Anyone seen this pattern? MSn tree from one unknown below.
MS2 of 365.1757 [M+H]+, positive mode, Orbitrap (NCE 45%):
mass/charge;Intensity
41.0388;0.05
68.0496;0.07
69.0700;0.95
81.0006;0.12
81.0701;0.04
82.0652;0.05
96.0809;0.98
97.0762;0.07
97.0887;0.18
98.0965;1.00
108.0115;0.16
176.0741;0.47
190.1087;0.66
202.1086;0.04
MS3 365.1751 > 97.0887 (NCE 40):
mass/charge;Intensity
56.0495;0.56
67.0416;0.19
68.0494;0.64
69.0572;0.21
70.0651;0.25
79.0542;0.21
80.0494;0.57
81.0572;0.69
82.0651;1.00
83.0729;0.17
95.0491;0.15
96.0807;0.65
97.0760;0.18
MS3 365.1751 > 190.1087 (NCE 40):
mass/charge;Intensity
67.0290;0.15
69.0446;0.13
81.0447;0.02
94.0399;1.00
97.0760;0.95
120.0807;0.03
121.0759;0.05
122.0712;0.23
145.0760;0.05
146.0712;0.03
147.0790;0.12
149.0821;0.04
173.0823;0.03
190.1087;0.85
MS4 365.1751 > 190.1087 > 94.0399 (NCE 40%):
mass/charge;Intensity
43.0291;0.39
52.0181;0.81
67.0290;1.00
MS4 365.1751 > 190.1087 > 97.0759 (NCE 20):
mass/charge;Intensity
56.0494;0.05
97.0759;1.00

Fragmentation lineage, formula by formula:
C16H25N6O2S+ -(C10H14N5O2S)-> C6H11N+
C16H25N6O2S+ -(C7H13NO2S)-> C9H12N5+ -(C5H8N2)-> C4H4N3+
C16H25N6O2S+ -(C7H13NO2S)-> C9H12N5+ -(C4H3N3)-> C5H9N2+
{"formula": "C16H24N6O2S", "smiles": "Cc1cc(C)n(-c2ccnc(NC3CCN(S(C)(=O)=O)CC3C)n2)n1"}
